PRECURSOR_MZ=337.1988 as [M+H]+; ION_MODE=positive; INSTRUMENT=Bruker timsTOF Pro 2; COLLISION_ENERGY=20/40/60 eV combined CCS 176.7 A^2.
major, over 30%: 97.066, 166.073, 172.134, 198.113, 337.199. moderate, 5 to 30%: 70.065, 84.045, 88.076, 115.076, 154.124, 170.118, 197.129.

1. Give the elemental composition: C15H24N6O3
2. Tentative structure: C1C(C)OC2(CCCOC2)CN1C(=O)NCc1nnnn1C1CC1
